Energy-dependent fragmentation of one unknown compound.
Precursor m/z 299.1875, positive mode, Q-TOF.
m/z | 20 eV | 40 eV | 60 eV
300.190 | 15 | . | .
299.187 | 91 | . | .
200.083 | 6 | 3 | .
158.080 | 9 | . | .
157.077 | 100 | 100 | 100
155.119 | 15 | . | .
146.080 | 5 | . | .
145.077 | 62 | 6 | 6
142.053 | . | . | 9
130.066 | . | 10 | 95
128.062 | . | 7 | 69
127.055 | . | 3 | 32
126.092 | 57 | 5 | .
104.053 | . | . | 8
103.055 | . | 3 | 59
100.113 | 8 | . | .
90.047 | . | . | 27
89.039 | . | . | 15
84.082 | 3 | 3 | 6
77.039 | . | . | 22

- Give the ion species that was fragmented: [M+H]+
- Which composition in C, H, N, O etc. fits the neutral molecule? C17H22N4O
- Which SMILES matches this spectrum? CC1(C)CCCN1C(=O)NCc1ccc(-n2cccn2)cc1
- Identify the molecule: 2,2-dimethyl-N-{[4-(1H-pyrazol-1-yl)phenyl]methyl}pyrrolidine-1-carboxamide
